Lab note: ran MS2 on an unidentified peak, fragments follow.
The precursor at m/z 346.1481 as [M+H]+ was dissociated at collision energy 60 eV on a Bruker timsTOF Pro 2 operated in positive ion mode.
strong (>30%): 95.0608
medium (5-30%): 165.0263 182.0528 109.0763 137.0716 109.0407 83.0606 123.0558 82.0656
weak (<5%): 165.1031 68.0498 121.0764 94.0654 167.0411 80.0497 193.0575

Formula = C17H17F2N5O
Smiles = Cn1cc(C2OCCCC2Nc2ncnc3cc(F)c(F)cc23)cn1
